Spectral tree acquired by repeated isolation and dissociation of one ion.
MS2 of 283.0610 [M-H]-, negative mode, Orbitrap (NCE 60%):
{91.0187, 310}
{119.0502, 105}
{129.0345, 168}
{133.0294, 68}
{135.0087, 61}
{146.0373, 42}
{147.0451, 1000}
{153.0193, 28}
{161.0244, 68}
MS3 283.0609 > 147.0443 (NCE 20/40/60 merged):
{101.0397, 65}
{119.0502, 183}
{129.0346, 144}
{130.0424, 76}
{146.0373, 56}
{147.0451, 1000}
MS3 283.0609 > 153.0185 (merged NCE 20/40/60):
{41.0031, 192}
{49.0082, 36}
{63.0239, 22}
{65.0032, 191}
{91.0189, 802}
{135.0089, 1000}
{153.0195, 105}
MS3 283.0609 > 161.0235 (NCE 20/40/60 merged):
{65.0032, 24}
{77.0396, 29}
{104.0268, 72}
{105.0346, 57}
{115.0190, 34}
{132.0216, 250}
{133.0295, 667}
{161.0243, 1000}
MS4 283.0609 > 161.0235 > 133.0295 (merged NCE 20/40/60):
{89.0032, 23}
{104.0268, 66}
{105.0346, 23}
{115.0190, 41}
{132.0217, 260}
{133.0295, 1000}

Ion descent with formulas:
C16H11O5- -(C7H4O3)-> C9H7O2-
C16H11O5- -(C7H6O2)-> C9H5O3- -(CO)-> C8H5O2-
Which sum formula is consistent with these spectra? C16H12O5. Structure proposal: O=C1C(=Cc2ccc(O)c(O)c2)COc2cc(O)ccc21. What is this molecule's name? Sappanone a.
